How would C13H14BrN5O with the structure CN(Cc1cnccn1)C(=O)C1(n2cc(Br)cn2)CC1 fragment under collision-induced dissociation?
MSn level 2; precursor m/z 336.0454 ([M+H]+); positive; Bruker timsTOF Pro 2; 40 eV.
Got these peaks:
```
277.009 ... 2
184.972 ... 100 C6H6BrN2+
175.074 ... 3 C9H9N3O+
158.956 ... 25 C4H4BrN2+
157.960 ... 10
123.079 ... 3
122.072 ... 2 C6H8N3+
106.053 ... 24 C6H6N2+
105.046 ... 9 C6H5N2+
93.045 ... 3 C5H5N2+
80.050 ... 4 C5H6N+
79.043 ... 22 C5H5N+
```
